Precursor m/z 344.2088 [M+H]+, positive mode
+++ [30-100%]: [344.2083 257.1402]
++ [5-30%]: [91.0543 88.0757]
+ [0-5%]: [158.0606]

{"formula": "C18H25N5O2", "diagnostic_ions": "91.0543 = benzyl/tropylium", "smiles": "CC(C)(CNC(=O)c1cn(Cc2ccccc2)nn1)N1CCOCC1", "instrument": "Bruker timsTOF Pro 2", "collision_energy": "20 eV", "ccs": "187.8"}
